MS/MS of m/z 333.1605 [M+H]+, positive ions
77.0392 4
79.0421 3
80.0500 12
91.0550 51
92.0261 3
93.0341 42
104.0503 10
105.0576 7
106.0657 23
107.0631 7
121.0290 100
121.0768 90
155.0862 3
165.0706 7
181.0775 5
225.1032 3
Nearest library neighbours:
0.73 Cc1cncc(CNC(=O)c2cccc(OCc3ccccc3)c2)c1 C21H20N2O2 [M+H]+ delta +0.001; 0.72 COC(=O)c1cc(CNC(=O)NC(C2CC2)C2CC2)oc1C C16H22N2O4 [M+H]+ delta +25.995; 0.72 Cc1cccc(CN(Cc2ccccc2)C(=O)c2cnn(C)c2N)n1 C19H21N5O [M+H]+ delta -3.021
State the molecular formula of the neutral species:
C21H20N2O2
What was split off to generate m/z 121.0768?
C14H12O2
Are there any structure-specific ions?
91.0550 = benzyl/tropylium, 77.0392 = phenyl
2D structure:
c1ccncc1C(C)NC(=O)c1cccc(OCc2ccccc2)c1
Instrument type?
Bruker timsTOF Pro 2
Energy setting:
60 eV
Collision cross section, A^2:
186.5
